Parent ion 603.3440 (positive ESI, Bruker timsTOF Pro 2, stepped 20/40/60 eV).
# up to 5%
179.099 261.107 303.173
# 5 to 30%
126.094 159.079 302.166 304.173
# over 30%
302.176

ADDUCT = [2M+H]+
NEUTRAL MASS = 301.1678
FORMULA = C18H23NO3
SMILES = O=C(c1cccc2c1CCCC2)N1CCOC2(CCOC2)C1
NAME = 9-(5,6,7,8-tetrahydronaphthalene-1-carbonyl)-2,6-dioxa-9-azaspiro[4.5]decane
